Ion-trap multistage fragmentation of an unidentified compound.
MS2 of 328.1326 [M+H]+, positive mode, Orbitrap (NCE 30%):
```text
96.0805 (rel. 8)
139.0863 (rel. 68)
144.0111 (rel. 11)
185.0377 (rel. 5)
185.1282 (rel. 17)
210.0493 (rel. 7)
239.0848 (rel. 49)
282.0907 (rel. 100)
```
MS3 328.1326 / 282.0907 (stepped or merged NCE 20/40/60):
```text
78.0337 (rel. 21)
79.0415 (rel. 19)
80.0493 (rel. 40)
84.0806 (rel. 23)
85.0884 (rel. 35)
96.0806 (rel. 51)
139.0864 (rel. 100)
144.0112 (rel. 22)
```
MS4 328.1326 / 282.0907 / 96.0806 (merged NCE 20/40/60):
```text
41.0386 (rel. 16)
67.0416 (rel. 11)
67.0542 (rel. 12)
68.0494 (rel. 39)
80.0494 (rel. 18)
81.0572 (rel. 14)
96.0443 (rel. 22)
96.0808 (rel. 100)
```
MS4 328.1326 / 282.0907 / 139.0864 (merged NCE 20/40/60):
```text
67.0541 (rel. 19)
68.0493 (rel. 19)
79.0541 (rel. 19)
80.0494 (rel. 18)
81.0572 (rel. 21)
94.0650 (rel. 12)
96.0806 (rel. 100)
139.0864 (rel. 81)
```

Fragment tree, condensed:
C14H22N3O4S+, minus C2H6O gives C12H16N3O3S+, minus C6H6N2O3S gives C6H10N+
C14H22N3O4S+, minus C2H6O gives C12H16N3O3S+, minus C5H5NO2S gives C7H11N2O+
Formula: C14H21N3O4S
Smiles: CCOC(=O)NCC1CCN(S(=O)(=O)c2cccnc2)CC1
